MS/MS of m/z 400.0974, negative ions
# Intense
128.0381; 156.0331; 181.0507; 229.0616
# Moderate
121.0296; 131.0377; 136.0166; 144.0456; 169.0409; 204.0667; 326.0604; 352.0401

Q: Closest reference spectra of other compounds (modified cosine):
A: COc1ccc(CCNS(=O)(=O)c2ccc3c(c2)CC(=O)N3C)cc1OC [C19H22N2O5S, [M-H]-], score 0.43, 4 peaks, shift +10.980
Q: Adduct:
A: [M-H]-
Q: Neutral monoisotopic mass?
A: 401.1045
Q: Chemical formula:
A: C19H19N3O5S
Q: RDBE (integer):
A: 12
Q: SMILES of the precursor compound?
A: COC(=O)c1ccc(S(=O)(=O)Nc2cc(C)nn2-c2ccccc2)cc1OC
Q: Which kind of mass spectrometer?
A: Orbitrap ID-X, MSn scans merged into one pseudo-MS2
Q: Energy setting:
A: merged NCE 20/40/45/60
